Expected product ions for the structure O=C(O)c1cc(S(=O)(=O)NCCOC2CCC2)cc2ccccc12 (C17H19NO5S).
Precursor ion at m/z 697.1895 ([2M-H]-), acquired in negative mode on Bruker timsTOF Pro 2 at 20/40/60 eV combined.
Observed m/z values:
big peaks (over 30%):
250.0547 [C12H12NO3S-]	348.0909 [C17H18NO5S-]
mid-size peaks (5 to 30%):
178.0546 [C6H12NO3S-]	304.1015 [C16H18NO3S-]
